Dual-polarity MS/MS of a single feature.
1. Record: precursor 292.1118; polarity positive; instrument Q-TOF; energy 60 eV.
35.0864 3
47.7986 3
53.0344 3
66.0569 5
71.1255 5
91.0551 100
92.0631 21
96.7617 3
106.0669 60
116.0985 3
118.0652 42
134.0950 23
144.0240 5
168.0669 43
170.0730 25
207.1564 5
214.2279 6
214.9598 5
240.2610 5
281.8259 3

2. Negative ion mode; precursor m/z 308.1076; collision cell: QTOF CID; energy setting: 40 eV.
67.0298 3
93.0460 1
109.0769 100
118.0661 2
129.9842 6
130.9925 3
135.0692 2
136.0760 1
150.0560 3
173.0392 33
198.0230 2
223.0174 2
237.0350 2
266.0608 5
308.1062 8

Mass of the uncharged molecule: 309.1151 from 292.1118 as [M+H-H2O]+; 309.1149 from 308.1076 as [M-H]-.
- Elemental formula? C14H19N3O3S
- Fragment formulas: from the [M-H]- precursor, 266.0608 C11H12N3O3S-; 173.0392 C6H9N2O2S-; 129.9842 C3H2N2O2S-; 109.0769 C6H9N2-
- Structure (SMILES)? c1c(S(=O)(=O)Nc2cc(CO)ccc2C)cnn1C(C)C
